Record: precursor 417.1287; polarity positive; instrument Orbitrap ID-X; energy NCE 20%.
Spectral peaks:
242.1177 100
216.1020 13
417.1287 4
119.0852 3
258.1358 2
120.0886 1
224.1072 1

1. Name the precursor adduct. [M+H]+
2. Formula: C21H21FN2O4S
3. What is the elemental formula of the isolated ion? C21H22FN2O4S+
4. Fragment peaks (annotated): 242.1177 C15H16NO2+; 216.1020 C13H14NO2+
5. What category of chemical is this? Organoheterocyclic compounds > Indoles and derivatives > Carbazoles
6. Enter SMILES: O=C(O)CCn1c2c(c3ccccc31)CC(NS(=O)(=O)c1ccc(F)cc1)CC2
7. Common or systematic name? Ramatroban
